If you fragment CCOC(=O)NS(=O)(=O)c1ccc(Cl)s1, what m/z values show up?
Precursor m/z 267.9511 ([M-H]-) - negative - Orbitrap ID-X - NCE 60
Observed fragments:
# s (over 30%)
105.9750
# m (5 to 30%)
77.9649 [NO2S-] 80.9798 [C4HS-] 94.9829 159.9523 [C4H2NO2S2-] 185.9316 [C5NO3S2-]
# w (up to 5%)
41.9980 [CNO-] 93.9750 195.9289 [C4H3ClNO2S2-]
